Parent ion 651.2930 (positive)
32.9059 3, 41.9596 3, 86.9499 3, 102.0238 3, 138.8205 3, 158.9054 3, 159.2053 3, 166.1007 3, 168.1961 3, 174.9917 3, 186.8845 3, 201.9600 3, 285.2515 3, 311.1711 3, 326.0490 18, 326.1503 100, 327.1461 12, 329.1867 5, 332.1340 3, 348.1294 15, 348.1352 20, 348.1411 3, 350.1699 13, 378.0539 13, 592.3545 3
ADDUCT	[2M+H]+
NEUTRAL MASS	325.1426
FORMULA	C18H19N3O3
FRAGMENTS	326.1503 C18H20N3O3+
SMILES	O=C(Cc1coc2ccccc12)N1CCCCCC1c1ncon1
INSTRUMENT	Bruker timsTOF Pro 2
COLLISION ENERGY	20 eV
CCS	230.5
